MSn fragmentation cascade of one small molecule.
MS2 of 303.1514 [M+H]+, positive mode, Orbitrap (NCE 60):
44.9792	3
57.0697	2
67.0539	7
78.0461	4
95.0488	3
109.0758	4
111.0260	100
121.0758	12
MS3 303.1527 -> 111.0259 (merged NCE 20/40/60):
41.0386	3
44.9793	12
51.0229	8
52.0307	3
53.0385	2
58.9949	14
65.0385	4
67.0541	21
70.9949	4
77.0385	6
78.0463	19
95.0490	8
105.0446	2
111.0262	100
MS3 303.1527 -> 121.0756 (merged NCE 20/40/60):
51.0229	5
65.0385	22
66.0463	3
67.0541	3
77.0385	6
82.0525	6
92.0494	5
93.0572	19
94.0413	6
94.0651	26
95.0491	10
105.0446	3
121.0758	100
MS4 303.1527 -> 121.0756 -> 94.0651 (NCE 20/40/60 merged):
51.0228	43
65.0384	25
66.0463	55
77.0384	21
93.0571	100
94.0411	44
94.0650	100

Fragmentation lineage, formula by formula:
C17H23N2OS+ -(C11H16N2O)-> C6H7S+
C17H23N2OS+ -(C10H14OS)-> C7H9N2+ -(CHN)-> C6H8N+
formula	C17H22N2OS
class	Benzenoids / Benzene and substituted derivatives
smiles	CCCCC(=O)Nc1ccc(NCc2ccc(C)s2)cc1
